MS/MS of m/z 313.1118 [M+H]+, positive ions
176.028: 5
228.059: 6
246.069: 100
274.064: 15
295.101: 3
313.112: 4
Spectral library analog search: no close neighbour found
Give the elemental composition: C16H16N4OS
double_bond_equivalents: 11
Which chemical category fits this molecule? Pyrazolopyrimidines / Pyrazolo1,5-apyrimidines
Which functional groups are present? amide, thiophene, pyrazole, pyrimidine
Identity: N-CYCLOPROPYL-7-ETHYL-2-(THIOPHEN-3-YL)PYRAZOLO[1,5-A]PYRIMIDINE-5-CARBOXAMIDE
SMILES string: CCc1cc(C(=O)NC2CC2)nc2cc(-c3ccsc3)nn12
Instrument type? Orbitrap ID-X
Which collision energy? NCE 30%
